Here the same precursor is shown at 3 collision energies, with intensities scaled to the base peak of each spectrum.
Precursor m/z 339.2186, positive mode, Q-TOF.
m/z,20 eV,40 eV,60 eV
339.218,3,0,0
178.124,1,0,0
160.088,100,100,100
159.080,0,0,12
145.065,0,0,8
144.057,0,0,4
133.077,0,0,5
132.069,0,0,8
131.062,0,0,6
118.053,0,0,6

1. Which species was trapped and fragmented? [M+H]+
2. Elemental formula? C20H26N4O
3. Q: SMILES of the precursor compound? CC(C)(O)CN(Cc1ccccc1)Cc1cnc2c(c1)c(C)nn2C
